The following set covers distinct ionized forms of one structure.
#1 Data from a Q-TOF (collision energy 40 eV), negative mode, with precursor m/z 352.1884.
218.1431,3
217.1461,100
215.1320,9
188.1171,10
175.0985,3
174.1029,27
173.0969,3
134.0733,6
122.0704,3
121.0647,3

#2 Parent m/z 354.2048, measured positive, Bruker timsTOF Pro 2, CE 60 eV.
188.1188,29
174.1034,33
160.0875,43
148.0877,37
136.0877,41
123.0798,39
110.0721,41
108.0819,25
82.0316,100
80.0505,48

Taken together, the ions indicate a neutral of 353.1957 from 352.1884 as [M-H]-; 353.1975 from 354.2048 as [M+H]+.
{"formula": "C18H23N7O", "fragments": "from the [M-H]- precursor, 217.1461 C12H17N4-, 215.1320 C12H15N4-, 174.1029 C10H12N3-, 134.0733 C7H8N3-, 122.0704 C6H8N3-", "smiles": "O=C(c1cn(C2CC2)nn1)N1CC(c2nc(C3CC3)n[nH]2)C(C2CC2)C1"}
